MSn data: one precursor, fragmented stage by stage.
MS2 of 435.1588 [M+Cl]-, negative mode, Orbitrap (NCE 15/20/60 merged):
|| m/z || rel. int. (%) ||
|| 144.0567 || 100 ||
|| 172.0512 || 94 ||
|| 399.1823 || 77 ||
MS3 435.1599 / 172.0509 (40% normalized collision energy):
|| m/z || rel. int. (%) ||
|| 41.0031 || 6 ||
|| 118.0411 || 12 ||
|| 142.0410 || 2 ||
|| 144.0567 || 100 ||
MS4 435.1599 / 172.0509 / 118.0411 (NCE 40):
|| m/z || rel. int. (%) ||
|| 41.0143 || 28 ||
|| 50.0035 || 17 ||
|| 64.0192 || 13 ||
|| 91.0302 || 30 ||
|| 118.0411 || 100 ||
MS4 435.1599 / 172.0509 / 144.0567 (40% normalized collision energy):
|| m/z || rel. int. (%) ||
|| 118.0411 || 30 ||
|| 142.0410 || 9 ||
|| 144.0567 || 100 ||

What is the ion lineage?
C24H24ClN4O2-, minus C15H18ClNO gives C9H6N3O-, minus C3H2O gives C6H4N3-
C24H24ClN4O2-, minus C15H18ClNO gives C9H6N3O-, minus CO gives C8H6N3-
Question: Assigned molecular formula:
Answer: C24H24N4O2
Question: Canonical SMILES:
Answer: O=C(CCc1nc2ncccc2[nH]1)N(Cc1ccccc1)CC(O)c1ccccc1
